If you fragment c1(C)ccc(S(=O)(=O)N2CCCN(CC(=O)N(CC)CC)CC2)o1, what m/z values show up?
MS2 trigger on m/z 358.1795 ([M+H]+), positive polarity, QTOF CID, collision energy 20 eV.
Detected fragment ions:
|Product m/z|rel. int. %|ion|
|---|---|---|
|95.0497|8|C6H7O+|
|257.0960|100|C11H17N2O3S+|
|259.0944|6||
|358.1802|89|C16H28N3O4S+|
Ion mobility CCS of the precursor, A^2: 185.0
